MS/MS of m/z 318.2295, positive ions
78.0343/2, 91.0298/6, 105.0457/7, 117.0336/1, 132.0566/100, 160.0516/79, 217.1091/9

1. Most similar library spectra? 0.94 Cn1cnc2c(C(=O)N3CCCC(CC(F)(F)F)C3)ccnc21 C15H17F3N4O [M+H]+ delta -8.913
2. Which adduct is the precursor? [M+H]+
3. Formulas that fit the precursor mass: C17H27N5O (+2.1 ppm), C17H35NS2 (+3.6 ppm), C16H31NO5 (+6.3 ppm), C14H31N5OS (-8.5 ppm); 8 CHNOPSFCl formulas within 10 ppm
4. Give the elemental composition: C17H27N5O
5. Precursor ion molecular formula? C17H28N5O+
6. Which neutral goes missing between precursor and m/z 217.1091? C6H15N
7. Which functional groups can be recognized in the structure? amide, tertiary amine, pyridine, imidazole
8. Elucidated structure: CC(C)N(CCN(C)C(=O)c1cnc2c(c1)ncn2C)C(C)C
9. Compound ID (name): N-{2-[bis(propan-2-yl)amino]ethyl}-N,3-dimethyl-3H-imidazo[4,5-b]pyridine-6-carboxamide
10. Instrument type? Bruker timsTOF Pro 2
11. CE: 60 eV
12. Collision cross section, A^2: 180.6
